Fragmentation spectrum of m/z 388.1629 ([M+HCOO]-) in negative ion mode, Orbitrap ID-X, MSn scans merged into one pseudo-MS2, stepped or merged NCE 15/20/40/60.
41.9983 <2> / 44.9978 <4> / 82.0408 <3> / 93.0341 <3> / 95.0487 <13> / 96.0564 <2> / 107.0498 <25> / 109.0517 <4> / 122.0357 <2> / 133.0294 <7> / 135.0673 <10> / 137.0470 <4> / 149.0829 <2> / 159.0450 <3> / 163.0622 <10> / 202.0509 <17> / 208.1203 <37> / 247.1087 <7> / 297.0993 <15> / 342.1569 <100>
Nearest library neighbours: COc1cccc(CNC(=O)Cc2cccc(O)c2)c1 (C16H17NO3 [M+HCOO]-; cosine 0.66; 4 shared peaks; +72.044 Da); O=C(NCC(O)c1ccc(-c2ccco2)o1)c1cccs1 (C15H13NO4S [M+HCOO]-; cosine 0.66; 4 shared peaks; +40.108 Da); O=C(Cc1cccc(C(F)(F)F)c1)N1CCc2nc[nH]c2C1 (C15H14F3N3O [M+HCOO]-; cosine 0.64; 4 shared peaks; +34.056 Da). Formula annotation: C17H21N5O3. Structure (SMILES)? Oc1cccc(CC(=O)N2Cc3nnc(C)n3CC2C(=O)N(C)C)c1.
